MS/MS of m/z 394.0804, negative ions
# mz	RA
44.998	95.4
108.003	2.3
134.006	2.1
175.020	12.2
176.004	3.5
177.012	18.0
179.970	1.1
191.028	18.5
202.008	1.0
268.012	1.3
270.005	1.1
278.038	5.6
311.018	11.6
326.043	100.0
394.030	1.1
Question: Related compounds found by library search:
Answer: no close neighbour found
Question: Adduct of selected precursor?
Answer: [M+HCOO]-
Question: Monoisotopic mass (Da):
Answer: 349.0818
Question: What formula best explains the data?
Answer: C14H20FNO4S2
Question: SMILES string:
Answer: Cc1cc(S(=O)(=O)N2CC(S(=O)(=O)CC(C)C)C2)ccc1F
Question: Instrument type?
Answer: Orbitrap ID-X
Question: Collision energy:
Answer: NCE 15/20/60 merged
